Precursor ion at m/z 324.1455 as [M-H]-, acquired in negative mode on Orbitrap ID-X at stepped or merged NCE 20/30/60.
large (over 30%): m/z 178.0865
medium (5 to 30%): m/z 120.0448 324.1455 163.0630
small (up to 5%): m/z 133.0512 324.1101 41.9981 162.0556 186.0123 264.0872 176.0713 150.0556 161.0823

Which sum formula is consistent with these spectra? C17H19N5O2. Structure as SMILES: COc1cccc(CNC(=O)CCNc2cnc3cnccn23)c1. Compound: 3-({IMIDAZO[1,2-A]PYRAZIN-3-YL}AMINO)-N-[(3-METHOXYPHENYL)METHYL]PROPANAMIDE.
